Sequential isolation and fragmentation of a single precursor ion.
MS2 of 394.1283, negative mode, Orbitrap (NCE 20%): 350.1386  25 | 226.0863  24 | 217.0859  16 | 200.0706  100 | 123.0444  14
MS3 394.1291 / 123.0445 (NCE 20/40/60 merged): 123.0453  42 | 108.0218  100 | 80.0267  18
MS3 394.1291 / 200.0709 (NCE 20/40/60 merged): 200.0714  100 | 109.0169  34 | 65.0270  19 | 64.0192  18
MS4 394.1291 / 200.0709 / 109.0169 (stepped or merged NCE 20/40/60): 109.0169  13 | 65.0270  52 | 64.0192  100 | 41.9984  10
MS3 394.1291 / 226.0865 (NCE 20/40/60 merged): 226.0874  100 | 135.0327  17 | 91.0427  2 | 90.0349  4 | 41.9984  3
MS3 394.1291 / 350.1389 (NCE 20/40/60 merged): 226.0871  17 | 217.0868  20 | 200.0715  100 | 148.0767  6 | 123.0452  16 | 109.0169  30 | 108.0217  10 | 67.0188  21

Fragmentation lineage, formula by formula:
C22H20NO6-, minus C10H10O4 gives C12H10NO2-, minus C7H7 gives C5H3NO2-
C22H20NO6-, minus C8H8O4 gives C14H12NO2-
C22H20NO6-, minus CO2 gives C21H20NO4-
How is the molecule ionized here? [M-H]-. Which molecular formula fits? C22H21NO6. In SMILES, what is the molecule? COc1ccc2c(C)c(CCC(=O)NC(C(=O)O)c3ccccc3)c(=O)oc2c1. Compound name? 2-[3-(7-METHOXY-4-METHYL-2-OXO-2H-CHROMEN-3-YL)PROPANAMIDO]-2-PHENYLACETIC ACID.
